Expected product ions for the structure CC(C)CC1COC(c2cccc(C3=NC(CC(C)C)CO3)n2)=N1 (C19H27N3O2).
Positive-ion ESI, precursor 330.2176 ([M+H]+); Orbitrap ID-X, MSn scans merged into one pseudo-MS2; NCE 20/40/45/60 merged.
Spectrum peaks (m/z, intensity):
idx  Product m/z  height
1  55.054  44
2  76.018  8
3  83.085  20
4  103.029  5
5  121.039  9
6  130.040  14
7  149.034  5
8  160.050  3
9  174.066  3
10  221.129  3
11  230.129  24
12  330.217  100
